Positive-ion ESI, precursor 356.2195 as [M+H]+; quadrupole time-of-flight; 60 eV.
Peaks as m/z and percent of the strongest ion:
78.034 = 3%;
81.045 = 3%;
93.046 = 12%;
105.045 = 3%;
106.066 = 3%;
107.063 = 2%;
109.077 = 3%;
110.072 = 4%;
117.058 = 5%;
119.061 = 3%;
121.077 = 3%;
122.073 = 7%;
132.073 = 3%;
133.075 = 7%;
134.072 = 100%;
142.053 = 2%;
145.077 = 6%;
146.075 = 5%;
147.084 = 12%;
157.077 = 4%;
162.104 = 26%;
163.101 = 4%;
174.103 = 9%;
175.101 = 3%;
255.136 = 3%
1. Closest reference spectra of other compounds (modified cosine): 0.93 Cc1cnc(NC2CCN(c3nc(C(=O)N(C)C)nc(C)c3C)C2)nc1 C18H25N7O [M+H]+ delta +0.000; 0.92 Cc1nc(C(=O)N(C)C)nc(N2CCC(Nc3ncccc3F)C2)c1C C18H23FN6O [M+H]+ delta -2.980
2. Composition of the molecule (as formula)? C18H25N7O
3. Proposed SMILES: Cc1ccnc(NC2CCN(c3nc(C(=O)N(C)C)nc(C)c3C)C2)n1
